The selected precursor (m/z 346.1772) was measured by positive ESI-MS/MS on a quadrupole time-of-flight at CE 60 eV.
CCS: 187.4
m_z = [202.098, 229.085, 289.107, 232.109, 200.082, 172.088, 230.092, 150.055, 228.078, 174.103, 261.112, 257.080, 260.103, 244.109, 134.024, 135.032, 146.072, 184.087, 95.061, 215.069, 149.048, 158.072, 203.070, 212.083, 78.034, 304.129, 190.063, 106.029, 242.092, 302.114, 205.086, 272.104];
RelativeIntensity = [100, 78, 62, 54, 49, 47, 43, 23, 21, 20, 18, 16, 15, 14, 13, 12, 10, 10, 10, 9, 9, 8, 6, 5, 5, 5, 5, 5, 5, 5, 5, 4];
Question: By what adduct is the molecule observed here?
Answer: [M+H]+
Question: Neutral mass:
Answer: 345.1689
Question: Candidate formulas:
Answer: C18H29ClFNS (+1.7 ppm), C18H23N3O4 (+3.1 ppm), C16H25F2N3OS (+3.7 ppm), C12H24N7O3P (+6.1 ppm), C19H24FN3S (+7.0 ppm); 48 CHNOPSFCl formulas within 10 ppm
Question: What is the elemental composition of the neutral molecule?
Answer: C18H23N3O4
Question: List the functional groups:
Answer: ester, methoxy, benzene ring
Question: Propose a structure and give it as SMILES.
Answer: COC(=O)C1CCc2nnc(-c3ccc(OC(C)C)c(OC)c3)n2C1
